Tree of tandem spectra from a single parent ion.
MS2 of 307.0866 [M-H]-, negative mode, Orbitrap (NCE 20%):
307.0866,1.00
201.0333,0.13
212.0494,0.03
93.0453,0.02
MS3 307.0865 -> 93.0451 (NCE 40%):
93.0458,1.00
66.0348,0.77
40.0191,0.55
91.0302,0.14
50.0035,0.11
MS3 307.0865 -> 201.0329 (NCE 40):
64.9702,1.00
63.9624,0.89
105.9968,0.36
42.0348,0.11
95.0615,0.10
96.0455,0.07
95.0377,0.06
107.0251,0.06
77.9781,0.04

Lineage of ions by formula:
C13H15N4O3S- -(C8H10N2O3S)-> C5H5N2-
C13H15N4O3S- -(C6H6N2)-> C7H9N2O3S-
1. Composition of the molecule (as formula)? C13H16N4O3S
2. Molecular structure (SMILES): Cc1noc(C)c1S(=O)(=O)NC1CN(c2ccccn2)C1
